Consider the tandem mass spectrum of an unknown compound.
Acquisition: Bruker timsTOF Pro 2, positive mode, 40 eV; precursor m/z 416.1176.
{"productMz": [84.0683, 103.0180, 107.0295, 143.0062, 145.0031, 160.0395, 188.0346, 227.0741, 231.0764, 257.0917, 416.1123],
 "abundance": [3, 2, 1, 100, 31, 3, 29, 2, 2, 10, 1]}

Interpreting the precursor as [M+H]+ gives M = 416.1176 - 1.0073, i.e. 415.1103 Da.
Formula: C21H19ClFN3O3, +1.0 ppm, RDBE 13 (one of 202 candidates at 10 ppm).
Which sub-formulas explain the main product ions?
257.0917 C14H13N2O3+, loss of C7H7ClFN
188.0346 C10H6NO3+, loss of C11H14ClFN2
160.0395 C9H6NO2+, loss of C12H14ClFN2O
143.0062 C7H5ClF+, loss of C14H15N3O3
Here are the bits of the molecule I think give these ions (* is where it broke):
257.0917 *CCN(CC*)C(=O)c1ccc2c(c1)C(=O)N(C)C2=O
188.0346 *C(=O)c1ccc2c(c1)C(=O)N(C)C2=O
160.0395 *c1ccc2c(c1)C(=O)N(C)C2=O
143.0062 *Cc1c(F)cccc1Cl
Which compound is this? 5-{4-[(2-chloro-6-fluorophenyl)methyl]piperazine-1-carbonyl}-2-methyl-2,3-dihydro-1H-isoindole-1,3-dione, C21H19ClFN3O3, SMILES CN1C(=O)c2ccc(C(=O)N3CCN(Cc4c(F)cccc4Cl)CC3)cc2C1=O.
